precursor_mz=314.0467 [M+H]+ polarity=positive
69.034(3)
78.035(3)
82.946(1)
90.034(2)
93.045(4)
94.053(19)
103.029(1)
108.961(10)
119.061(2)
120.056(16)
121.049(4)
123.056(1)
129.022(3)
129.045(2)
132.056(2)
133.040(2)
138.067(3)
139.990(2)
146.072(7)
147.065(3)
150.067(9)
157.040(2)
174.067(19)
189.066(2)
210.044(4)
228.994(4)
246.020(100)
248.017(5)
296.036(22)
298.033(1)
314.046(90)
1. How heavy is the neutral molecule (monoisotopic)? 313.0385
2. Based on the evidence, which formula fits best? C13H13Cl2N3O2
3. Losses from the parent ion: H2O (water) to 296.036
4. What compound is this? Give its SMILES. O=C(NCC=C(Cl)Cl)c1ccnc(NC(=O)C2CC2)c1
5. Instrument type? Bruker timsTOF Pro 2
6. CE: 20/40/60 eV combined
7. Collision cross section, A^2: 178.8
